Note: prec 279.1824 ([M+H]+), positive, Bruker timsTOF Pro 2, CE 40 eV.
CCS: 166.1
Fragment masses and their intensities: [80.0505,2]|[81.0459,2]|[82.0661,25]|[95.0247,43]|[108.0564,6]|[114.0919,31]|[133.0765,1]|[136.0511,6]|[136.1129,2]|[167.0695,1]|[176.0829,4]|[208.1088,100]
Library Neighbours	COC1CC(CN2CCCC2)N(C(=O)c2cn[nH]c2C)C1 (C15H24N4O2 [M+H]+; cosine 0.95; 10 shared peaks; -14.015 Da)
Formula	C14H22N4O2
Fragments	208.1088 C10H14N3O2+; 136.0511 C6H6N3O+; 114.0919 C6H12NO+; 95.0247 C4H3N2O+; 82.0661 C5H8N+
Groups	amide, methoxy, tertiary amine, pyrrolidine, pyrazole
Name	4-[(2S,4S)-4-methoxy-2-[(pyrrolidin-1-yl)methyl]pyrrolidine-1-carbonyl]-1H-pyrazole
Smiles	C1CCN(CC2CC(OC)CN2C(=O)c2cn[nH]c2)C1
